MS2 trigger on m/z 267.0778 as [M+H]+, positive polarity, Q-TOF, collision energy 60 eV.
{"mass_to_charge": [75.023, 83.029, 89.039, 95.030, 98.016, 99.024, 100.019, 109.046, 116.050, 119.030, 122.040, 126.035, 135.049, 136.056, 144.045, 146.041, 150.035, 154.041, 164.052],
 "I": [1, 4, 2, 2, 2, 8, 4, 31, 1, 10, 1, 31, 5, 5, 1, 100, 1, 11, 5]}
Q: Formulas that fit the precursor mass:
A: C12H11FN2O4 (+0.9 ppm), C15H10N2O3 (+5.2 ppm), C7H14N4O5S (+7.6 ppm), C12H11F5O (-9.3 ppm); 32 CHNOPSFCl formulas within 10 ppm
Q: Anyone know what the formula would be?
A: C12H11FN2O4
Q: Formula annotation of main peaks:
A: 164.052 C9H7FNO+, 146.041 C9H5FN+, 136.056 C8H7FN+, 135.049 C8H6FN+, 119.030 C8H4F+, 109.046 C7H6F+
Q: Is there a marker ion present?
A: 109.046 = fluorobenzyl
Q: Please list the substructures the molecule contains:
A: carboxylic acid; amide; lactam; benzene ring; aryl fluoride
Q: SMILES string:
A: O=C(O)CNC(=O)C1CC(=O)Nc2cc(F)ccc21
